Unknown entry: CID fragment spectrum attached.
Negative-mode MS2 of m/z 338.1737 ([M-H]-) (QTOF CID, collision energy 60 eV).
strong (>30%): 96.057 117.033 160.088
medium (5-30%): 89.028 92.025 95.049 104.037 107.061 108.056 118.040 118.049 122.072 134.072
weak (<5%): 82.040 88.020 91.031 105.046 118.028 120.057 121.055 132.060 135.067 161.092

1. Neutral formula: C17H21N7O
2. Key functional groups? amide; pyridine; pyrazole
3. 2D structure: c1c(C(=O)NC2CCc3nnc(C)n3C2)cnc2c1cnn2C(C)C
